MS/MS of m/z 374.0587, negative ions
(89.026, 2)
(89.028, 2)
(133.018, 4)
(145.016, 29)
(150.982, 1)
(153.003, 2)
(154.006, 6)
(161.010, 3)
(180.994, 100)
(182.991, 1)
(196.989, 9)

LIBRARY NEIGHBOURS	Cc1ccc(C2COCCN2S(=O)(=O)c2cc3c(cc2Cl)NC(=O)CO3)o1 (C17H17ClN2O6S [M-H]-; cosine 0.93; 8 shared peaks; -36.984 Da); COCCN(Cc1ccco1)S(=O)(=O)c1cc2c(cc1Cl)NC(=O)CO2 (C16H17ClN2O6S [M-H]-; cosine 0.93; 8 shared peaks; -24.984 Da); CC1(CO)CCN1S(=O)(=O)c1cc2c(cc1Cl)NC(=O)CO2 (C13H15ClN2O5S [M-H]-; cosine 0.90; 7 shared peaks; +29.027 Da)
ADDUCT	[M-H]-
FORMULA	C14H18ClN3O5S
FRAGMENTS	154.006 C7H5ClNO-
SMILES	C(C)N(CC(=O)NCC)S(=O)(=O)c1cc2c(cc1Cl)NC(=O)CO2
INSTRUMENT	Bruker timsTOF Pro 2
COLLISION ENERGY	60 eV
CCS	179.4
